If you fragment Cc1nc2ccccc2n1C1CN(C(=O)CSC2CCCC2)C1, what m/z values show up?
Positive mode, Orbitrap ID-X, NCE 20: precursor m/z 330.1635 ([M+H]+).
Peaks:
major: 330.1633 [C18H24N3OS+]
moderate: 56.0491 [C3H6N+]
